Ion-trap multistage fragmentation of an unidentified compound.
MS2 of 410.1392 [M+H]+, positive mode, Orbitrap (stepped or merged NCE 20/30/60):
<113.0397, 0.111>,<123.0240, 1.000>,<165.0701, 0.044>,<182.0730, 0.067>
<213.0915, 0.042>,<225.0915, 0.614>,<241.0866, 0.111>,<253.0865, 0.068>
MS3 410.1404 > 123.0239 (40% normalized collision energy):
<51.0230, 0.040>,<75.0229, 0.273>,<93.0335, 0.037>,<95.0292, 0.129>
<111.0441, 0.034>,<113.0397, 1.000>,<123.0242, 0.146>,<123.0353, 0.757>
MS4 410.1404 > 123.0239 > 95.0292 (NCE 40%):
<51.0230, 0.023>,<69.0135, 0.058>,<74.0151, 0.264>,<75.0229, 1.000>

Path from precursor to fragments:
C23H21FNO5+ -(C16H17NO4)-> C7H4FO+ -(CO)-> C6H4F+
Q: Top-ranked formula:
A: C23H20FNO5
Q: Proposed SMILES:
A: COc1ccc2cc(OCC3(C(=O)O)CN(C(=O)c4ccc(F)cc4)C3)ccc2c1
